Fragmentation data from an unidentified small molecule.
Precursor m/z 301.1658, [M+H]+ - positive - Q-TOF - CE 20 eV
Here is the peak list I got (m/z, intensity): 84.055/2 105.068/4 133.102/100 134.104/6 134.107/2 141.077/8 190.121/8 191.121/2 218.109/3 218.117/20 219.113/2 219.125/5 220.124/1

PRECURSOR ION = C16H21N4O2+
FORMULA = C16H20N4O2
GROUPS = amide; benzene ring; pyrazole
SMILES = C(=O)(NCC(=O)Nc1cn[nH]c1)C(C)(C)c1ccc(C)cc1
